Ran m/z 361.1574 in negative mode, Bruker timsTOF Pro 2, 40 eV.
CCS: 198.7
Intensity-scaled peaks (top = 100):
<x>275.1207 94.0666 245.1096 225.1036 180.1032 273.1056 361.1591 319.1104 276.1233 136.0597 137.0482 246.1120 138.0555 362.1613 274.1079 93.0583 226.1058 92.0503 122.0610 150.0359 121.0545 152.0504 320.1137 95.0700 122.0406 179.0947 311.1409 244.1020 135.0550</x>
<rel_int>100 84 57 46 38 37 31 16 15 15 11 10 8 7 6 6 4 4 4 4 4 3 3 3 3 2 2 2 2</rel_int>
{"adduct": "[M-H]-", "formula": "C19H23FN2O4", "smiles": "Cc1[nH]c(C(=O)NCc2ccc(CO)c(F)c2)c(C)c1C(=O)OC(C)C", "name": "propan-2-yl 5-({[3-fluoro-4-(hydroxymethyl)phenyl]methyl}carbamoyl)-2,4-dimethyl-1H-pyrrole-3-carboxylate"}
